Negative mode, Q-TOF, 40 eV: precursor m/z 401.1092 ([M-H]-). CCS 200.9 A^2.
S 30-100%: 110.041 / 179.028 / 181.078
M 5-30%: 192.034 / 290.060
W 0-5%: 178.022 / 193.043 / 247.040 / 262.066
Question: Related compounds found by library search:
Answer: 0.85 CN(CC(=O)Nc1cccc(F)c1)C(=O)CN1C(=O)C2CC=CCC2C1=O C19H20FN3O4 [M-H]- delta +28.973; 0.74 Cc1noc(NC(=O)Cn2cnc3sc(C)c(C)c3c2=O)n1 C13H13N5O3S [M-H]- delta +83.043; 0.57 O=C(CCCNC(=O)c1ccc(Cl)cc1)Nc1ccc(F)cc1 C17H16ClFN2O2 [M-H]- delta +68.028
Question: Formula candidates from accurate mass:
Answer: C19H19FN4O3S (+0.7 ppm), C14H23ClF3N4O2P (-8.6 ppm), C21H23Cl2F3 (+8.9 ppm); 181 CHNOPSFCl formulas within 10 ppm
Question: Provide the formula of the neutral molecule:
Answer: C19H19FN4O3S
Question: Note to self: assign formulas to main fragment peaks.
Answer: 290.060 C13H12N3O3S-, 193.043 C9H6FN2O2-, 192.034 C9H5FN2O2-, 181.078 C9H10FN2O-, 179.028 C8H7N2OS-, 110.041 C6H5FN-
Question: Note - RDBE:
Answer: 12
Question: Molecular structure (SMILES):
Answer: Cc1sc2ncn(CC(=O)N(C)CC(=O)Nc3ccc(F)cc3)c(=O)c2c1C
